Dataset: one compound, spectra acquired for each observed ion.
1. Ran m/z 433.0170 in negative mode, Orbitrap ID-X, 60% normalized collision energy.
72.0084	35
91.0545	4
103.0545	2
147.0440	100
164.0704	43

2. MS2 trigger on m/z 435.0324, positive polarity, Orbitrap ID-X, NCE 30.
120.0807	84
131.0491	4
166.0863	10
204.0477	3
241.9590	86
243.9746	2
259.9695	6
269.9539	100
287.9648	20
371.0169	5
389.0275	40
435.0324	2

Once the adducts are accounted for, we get 434.0243 from 433.0170 as [M-H]-, 434.0251 from 435.0324 as [M+H]+.
Formula	C20H16Cl2N2O3S
Fragments	from the [M+H]+ precursor, 389.0275 C19H15Cl2N2OS+; 269.9539 C11H6Cl2NOS+; 241.9590 C10H6Cl2NS+; 166.0863 C9H12NO2+; 120.0807 C8H10N+
Smiles	O=C(Cc1csc(-c2c(Cl)cccc2Cl)n1)NC(Cc1ccccc1)C(=O)O
